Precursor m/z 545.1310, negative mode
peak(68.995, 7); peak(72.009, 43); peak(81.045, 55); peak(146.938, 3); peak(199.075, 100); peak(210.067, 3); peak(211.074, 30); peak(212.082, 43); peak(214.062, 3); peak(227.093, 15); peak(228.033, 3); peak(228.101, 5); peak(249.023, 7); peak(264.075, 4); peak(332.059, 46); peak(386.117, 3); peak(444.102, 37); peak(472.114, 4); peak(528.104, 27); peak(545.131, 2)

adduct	[M-H]-
candidate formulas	C30H33Cl2FS2 (-0.4 ppm), C17H28FN4O13P (+1.5 ppm), C25H22ClF3N6O3 (-2.1 ppm), C15H34Cl2FN6O6PS (+4.3 ppm); 347 CHNOPSFCl formulas within 5 ppm
formula	C25H22ClF3N6O3
fragments	528.104 C25H18ClF3N5O3-, 227.093 C12H11N4O-, 212.082 C12H10N3O-, 81.045 C4H5N2-, 72.009 C2H2NO2-
groups	carboxylic acid, primary amine, benzene ring, pyrazole, pyrimidine, trifluoromethyl, aryl chloride
smiles	Cc1ccn(-c2cc(Cl)ccc2C(Oc2cc(-c3ccc(CC(N)C(=O)O)cc3)nc(N)n2)C(F)(F)F)n1
name	Telotristat
instrument	Orbitrap ID-X
collision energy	NCE 30
